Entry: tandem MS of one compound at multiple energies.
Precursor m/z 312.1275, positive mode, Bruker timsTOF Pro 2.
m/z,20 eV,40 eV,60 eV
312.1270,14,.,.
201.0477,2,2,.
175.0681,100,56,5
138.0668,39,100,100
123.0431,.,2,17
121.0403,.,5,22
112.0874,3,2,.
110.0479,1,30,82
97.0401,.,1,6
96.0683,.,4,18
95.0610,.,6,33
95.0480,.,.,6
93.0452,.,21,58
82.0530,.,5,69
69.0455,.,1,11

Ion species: [M+H]+. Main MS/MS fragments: 175.0681 C7H9F2N2O+; 93.0452 C5H5N2+; 82.0530 C4H6N2+. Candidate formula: C13H15F2N5O2. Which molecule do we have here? 1-[6-(2,2-difluoroethoxy)pyridin-2-yl]-3-(3,5-dimethyl-1H-pyrazol-4-yl)urea. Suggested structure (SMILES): FC(F)COc1cccc(NC(=O)Nc2c(C)n[nH]c2C)n1.
